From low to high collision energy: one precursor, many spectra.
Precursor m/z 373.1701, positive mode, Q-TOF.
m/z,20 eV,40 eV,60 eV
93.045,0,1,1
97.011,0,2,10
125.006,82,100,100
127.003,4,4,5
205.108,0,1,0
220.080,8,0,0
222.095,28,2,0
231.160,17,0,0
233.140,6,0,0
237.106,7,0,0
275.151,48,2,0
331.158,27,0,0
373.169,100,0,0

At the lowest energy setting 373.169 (C19H25N4O2S+) is the base peak; at the highest, 125.006 (C6H5OS+) is.
1. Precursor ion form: [M+H]+
2. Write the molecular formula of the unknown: C19H24N4O2S
3. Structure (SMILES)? CC(=O)N(Cc1cncnc1)C1CCCN(C(=O)c2ccc(C)s2)CC1
4. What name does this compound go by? N-[1-(5-methylthiophene-2-carbonyl)azepan-4-yl]-N-[(pyrimidin-5-yl)methyl]acetamide
